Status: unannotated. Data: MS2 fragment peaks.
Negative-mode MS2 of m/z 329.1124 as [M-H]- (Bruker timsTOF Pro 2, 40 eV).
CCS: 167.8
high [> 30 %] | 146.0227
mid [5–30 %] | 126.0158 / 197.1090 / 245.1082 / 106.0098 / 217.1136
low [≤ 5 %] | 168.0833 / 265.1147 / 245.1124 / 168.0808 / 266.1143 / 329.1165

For [M-H]- the neutral molecule weighs 329.1124 + 1.0073 = 330.1197.
Taking C15H17F3N2O3 from the 65 candidates at 10 ppm (+1.7 ppm error, RDBE 7).
Explaining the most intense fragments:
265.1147 C14H15F2N2O-, loss of CHFO2
245.1082 C14H14FN2O-, loss of CH2F2O2
197.1090 C13H13N2-, loss of C2H3F3O3
146.0227 C6H3F3N-, loss of C9H13NO3
126.0158 C6H2F2N-, loss of C9H14FNO3
106.0098 C6HFN-, loss of C9H15F2NO3
Annotation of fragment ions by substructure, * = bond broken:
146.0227 *c1ncccc1C(F)(F)F
The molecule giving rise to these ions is O=C(O)CCC1CCCN(C(=O)c2ncccc2C(F)(F)F)C1 (C15H17F3N2O3).
